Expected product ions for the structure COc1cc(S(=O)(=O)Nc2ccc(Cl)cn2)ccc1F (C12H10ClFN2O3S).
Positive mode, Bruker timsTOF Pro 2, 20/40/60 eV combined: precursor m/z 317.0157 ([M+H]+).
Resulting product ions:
strong (>30%): 95.0300 101.0036 125.0406 128.0146 141.0356 189.0025 236.0150 251.0388 317.0164
medium (5-30%): 77.0390 110.0172 208.0207
CCS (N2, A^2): 167.4
